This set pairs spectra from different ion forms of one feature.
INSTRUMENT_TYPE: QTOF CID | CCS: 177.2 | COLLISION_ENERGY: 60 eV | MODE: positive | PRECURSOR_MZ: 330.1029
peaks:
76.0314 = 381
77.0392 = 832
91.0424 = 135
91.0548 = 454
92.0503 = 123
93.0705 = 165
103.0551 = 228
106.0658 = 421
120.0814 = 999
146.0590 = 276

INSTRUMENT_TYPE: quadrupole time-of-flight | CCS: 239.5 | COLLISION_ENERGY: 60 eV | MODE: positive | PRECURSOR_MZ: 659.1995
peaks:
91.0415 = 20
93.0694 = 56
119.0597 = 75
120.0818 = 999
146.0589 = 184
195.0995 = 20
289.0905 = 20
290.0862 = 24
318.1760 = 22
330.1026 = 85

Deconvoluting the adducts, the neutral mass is 329.0956 from 330.1029 as [M+H]+; 329.0961 from 659.1995 as [2M+H]+.
- What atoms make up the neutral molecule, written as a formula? C15H15N5O2S
- Label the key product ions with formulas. from the [2M+H]+ precursor, 120.0818 C8H10N+, 93.0694 C7H9+
- Report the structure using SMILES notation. Cc1cccc(C)c1NS(=O)(=O)c1cccc(-n2cnnn2)c1
- What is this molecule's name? N-(2,6-dimethylphenyl)-3-(1H-1,2,3,4-tetrazol-1-yl)benzene-1-sulfonamide
